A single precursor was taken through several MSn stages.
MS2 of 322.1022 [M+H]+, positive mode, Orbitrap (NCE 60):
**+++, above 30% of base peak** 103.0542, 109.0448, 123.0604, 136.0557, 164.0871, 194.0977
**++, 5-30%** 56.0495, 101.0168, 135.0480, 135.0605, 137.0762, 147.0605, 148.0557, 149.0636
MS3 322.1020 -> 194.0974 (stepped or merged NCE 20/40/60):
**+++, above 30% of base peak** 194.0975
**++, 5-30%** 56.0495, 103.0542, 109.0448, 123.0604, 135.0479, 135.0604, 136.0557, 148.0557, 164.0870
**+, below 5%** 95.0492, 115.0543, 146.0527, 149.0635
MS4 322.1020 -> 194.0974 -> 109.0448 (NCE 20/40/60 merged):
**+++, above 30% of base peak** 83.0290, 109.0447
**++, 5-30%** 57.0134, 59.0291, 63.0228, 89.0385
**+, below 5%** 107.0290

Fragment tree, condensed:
C15H17FN3O2S+ -(C4H4N2OS)-> C11H13FNO+ -(C4H7NO)-> C7H6F+
FORMULA: C15H16FN3O2S
SMILES: c1ccc(C2CN(CC(=O)Nc3nccs3)CCO2)cc1F
